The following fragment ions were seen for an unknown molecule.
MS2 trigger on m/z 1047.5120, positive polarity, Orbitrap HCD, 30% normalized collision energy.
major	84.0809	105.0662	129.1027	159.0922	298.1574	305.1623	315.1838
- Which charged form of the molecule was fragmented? [M+H]+
- Which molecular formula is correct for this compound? C58H66N10O9
- Deduced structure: C1(=O)NC(Cc2ccccc2)C(=O)N2CC(OC(=O)NCCN)CC2C(=O)NC(c2ccccc2)C(=O)NC(Cc2c[nH]c3ccccc23)C(=O)NC(CCCCN)C(=O)NC1Cc1ccc(OCc2ccccc2)cc1
- So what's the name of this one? Pasireotide
